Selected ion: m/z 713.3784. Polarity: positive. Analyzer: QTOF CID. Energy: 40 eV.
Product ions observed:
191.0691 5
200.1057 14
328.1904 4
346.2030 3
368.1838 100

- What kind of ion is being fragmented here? [2M+Na]+
- Which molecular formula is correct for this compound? C20H27NO4
- Fragmentation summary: 368.1838 C20H27NNaO4+, 328.1904 C20H26NO3+, 200.1057 C11H15NNaO+, 191.0691 C11H11O3+
- What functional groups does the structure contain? carboxylic acid; amide; methoxy; benzene ring
- Structure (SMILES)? COc1ccc2c(c1)N(C(=O)CC1(C(=O)O)CCCCC1)CCCC2
- Assigned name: 1-[2-(8-methoxy-2,3,4,5-tetrahydro-1H-1-benzazepin-1-yl)-2-oxoethyl]cyclohexane-1-carboxylic acid
